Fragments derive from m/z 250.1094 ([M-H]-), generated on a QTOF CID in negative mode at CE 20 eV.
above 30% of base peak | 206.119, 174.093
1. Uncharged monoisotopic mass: 251.1158
2. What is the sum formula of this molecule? C13H17NO4
3. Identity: 2-[2-(2-methoxybutanamido)phenyl]acetic acid
4. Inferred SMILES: CCC(OC)C(=O)Nc1ccccc1CC(=O)O
